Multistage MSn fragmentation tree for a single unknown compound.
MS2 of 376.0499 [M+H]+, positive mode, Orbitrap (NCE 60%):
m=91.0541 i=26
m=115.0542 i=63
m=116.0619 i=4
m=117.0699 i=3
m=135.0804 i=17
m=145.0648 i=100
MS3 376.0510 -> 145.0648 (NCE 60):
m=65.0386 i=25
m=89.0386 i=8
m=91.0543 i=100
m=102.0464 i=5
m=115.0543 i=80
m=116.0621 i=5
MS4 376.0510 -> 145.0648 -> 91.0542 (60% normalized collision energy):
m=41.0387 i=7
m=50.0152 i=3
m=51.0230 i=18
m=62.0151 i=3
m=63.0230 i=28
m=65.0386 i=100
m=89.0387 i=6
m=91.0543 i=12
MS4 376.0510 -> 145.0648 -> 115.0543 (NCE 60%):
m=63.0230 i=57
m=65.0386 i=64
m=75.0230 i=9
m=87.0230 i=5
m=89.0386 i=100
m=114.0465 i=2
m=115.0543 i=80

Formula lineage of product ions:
C19H16Cl2NO3+ -(C9H7Cl2NO2)-> C10H9O+ -(C3H2O)-> C7H7+
C19H16Cl2NO3+ -(C9H7Cl2NO2)-> C10H9O+ -(CH2O)-> C9H7+
Predicted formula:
C19H15Cl2NO3
Please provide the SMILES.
O=C(CC1(O)C(=O)Nc2c(Cl)ccc(Cl)c21)c1ccc(C2CC2)cc1
